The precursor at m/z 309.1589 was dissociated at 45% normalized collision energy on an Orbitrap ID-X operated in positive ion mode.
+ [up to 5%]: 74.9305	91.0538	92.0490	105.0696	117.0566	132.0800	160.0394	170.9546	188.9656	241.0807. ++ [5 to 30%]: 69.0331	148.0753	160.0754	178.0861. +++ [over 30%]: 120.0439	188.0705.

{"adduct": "[M+H]+", "neutral_mass": "308.1525", "precursor_ion": "C19H21N2O2+", "formula": "C19H20N2O2", "name": "3-[(cyclopropylcarbonyl)amino]-N-ethyl-N-phenylbenzamide", "smiles": "CCN(C(=O)c1cccc(NC(=O)C2CC2)c1)c1ccccc1"}
